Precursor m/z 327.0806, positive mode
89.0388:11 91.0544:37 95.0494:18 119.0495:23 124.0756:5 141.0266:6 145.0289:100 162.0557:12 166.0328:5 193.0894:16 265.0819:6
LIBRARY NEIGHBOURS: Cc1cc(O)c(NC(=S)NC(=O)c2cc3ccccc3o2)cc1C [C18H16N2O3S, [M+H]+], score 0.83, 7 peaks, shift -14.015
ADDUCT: [M+H]+
NEUTRAL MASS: 326.0725
CANDIDATE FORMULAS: C15H8F2N6O (+1.7 ppm), C17H14N2O3S (+2.5 ppm), C8H19N6O2PS2 (-4.7 ppm); 43 CHNOPSFCl formulas within 5 ppm
FORMULA: C17H14N2O3S
FRAGMENTS: 162.0557 C9H8NO2+, 145.0289 C9H5O2+, 119.0495 C8H7O+, 95.0494 C6H7O+, 91.0544 C7H7+
SMILES: COc1cccc(NC(=S)NC(=O)c2cc3ccccc3o2)c1
INSTRUMENT: Orbitrap ID-X
COLLISION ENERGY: NCE 60
